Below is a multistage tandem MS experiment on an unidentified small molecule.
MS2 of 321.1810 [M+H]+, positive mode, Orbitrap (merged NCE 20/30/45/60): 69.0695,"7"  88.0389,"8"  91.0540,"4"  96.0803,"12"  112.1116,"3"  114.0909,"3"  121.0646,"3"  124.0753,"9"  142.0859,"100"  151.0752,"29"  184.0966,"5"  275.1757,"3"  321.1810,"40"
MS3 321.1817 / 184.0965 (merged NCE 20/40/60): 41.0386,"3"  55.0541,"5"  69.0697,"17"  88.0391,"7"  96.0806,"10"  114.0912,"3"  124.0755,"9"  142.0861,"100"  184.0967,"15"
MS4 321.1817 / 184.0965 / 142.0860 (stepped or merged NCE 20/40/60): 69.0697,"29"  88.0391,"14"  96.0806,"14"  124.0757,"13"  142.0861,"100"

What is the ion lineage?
C17H25N2O4+, minus C8H11NO gives C9H14NO3+, minus C2H2O gives C7H12NO2+
Formula: C17H24N2O4
Smiles: CCOc1ccc(NC(=O)CC(C(=O)O)N2CCCCC2)cc1
